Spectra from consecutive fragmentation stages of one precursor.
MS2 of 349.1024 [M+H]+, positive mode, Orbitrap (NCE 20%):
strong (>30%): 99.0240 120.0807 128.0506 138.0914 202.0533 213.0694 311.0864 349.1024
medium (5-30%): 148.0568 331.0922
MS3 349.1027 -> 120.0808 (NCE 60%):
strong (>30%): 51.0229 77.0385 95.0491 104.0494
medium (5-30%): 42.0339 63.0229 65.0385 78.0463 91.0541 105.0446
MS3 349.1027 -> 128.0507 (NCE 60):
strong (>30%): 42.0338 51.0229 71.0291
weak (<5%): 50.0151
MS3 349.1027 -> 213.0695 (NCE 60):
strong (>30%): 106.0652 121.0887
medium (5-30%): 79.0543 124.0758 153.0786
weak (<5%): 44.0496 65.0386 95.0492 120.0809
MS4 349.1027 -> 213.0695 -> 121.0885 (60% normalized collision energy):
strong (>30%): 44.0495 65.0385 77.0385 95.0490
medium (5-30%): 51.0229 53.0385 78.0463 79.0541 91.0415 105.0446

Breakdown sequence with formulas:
C14H19F2N2O4S+ -(C6H9F2NO4S)-> C8H10N+
C14H19F2N2O4S+ -(C8H12FNO3S)-> C6H7FNO+
C14H19F2N2O4S+ -(C5H6F2O2)-> C9H13N2O2S+ -(CH2NO2S)-> C8H11N+
Give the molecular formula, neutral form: C14H18F2N2O4S. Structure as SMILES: CN(C)c1cccc(S(=O)(=O)N2CCC(F)(F)C(C(=O)O)C2)c1.
